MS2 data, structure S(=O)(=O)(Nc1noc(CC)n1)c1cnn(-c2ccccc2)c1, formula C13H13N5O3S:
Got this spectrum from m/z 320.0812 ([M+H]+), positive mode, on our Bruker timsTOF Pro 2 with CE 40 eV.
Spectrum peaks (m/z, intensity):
**large, 30-100%** 104.050, 115.055, 143.061 [C9H7N2+], 144.068 [C9H8N2+]
**medium, 5-30%** 77.039 [C6H5+], 89.039, 116.050, 117.058, 118.054, 118.065, 131.061, 142.053, 158.072, 192.036, 198.078, 207.023 [C9H7N2O2S+]
